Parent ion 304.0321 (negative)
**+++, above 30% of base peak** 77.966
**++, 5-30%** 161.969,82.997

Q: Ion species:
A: [M-H]-
Q: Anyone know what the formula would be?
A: C11H15NO5S2
Q: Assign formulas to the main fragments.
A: 161.969 C4H4NO2S2-, 82.997 C4H3S-, 77.966 NO2S-
Q: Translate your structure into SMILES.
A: c1ccsc1S(=O)(=O)NCC1(C(=O)O)CCOCC1
Q: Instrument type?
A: Bruker timsTOF Pro 2
Q: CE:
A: 60 eV
Q: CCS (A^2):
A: 163.0
